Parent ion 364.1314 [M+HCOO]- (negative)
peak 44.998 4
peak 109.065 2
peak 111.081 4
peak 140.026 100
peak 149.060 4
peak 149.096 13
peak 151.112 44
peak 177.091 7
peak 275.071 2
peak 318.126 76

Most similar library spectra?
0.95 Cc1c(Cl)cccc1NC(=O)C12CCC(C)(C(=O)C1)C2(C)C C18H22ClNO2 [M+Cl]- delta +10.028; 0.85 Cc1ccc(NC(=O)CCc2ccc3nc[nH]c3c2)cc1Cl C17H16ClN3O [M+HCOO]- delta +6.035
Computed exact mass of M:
319.1339
Candidate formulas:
C18H22ClNO2 (-2.2 ppm), C11H19ClFN7O (+2.6 ppm), C13H19F2N3O4 (-3.7 ppm), C11H22ClN7S (-4.4 ppm); 21 CHNOPSFCl formulas within 5 ppm
Assigned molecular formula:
C18H22ClNO2
Resolved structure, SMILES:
C1(C)(C)C2(C)CCC1(C(=O)Nc1ccc(C)c(Cl)c1)CC2=O
Instrument:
Orbitrap ID-X
Which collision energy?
NCE 60
